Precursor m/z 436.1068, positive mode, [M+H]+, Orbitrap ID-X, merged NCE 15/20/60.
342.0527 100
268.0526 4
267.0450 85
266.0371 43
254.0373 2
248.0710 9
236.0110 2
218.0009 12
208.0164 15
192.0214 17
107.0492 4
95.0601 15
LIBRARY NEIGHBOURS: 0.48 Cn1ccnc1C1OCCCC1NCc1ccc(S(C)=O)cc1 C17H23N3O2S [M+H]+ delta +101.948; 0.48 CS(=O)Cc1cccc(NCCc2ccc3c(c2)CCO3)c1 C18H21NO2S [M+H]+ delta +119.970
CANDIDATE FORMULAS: C13H18F5N5O4S (-1.0 ppm), C23H18ClN3O4 (+2.2 ppm), C21H15ClFN7O (-3.5 ppm), C17H24F2N3O2PS2 (-4.7 ppm); 131 CHNOPSFCl formulas within 5 ppm
FORMULA: C23H18ClN3O4
FRAGMENTS: 342.0527 C18H13ClNO4+; 266.0371 C16H9ClNO+; 192.0214 C10H7ClNO+
CLASS: Quinolines and derivatives / Hydroxyquinolines
GROUPS: carboxylic acid, phenol, benzene ring, pyridine, aryl chloride
SMILES: O=C(O)COc1ccccc1C(Nc1ccccn1)c1cc(Cl)c2cccnc2c1O
NAME: Mcl1-IN-1
